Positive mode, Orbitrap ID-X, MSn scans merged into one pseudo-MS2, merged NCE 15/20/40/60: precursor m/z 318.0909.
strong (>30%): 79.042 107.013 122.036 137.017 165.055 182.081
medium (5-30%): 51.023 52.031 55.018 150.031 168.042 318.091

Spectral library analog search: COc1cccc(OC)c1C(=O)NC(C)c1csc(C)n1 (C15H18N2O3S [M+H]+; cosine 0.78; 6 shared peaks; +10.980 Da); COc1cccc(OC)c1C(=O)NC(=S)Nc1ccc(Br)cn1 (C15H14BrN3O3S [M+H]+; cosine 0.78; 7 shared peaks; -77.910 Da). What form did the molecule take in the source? [M+H]+. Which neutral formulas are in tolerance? C15H15N3O3S (+0.7 ppm), C13H17FNO5P (+2.5 ppm), C18H11F4N (+2.7 ppm), C11H19F3NO2PS (+3.2 ppm), C12H13F2N3O5 (+4.1 ppm); 31 CHNOPSFCl formulas within 5 ppm. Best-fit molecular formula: C15H15N3O3S. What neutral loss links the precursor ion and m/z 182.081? C6H4N2S. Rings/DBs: 10. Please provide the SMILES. COc1cccc(OC)c1C(=O)NC(=S)Nc1cccnc1.
